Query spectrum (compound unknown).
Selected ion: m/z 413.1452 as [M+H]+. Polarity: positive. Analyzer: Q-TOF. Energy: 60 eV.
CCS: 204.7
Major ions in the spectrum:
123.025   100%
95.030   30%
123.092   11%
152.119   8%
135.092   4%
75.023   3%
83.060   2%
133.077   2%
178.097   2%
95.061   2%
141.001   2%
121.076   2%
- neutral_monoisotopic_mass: 412.1369
- formula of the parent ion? C21H22FN4O2S+
- For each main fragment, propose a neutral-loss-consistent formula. 152.119 C8H14N3+; 123.092 C7H11N2+; 123.025 C7H4FO+; 95.030 C6H4F+
- What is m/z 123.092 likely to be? C7H11N2+
- Name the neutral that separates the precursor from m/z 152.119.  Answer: C13H8FNO2S
- Assigned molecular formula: C21H21FN4O2S
- Equivalents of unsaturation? 13
- Functional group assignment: amide, benzene ring, pyrrolidine, thiophene, imidazole, aryl fluoride
- Annotation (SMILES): Cc1cc(NC(=O)c2cccc(F)c2)sc1C(=O)N1CCC(c2nccn2C)C1
